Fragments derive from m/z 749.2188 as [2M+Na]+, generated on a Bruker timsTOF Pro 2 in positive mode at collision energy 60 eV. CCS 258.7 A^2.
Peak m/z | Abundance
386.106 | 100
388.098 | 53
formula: C18H19ClFN3O2
rdbe: 10
